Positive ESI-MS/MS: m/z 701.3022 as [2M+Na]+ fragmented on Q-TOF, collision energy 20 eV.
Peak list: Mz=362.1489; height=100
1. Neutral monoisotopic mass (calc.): 339.1583
2. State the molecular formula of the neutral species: C19H21N3O3
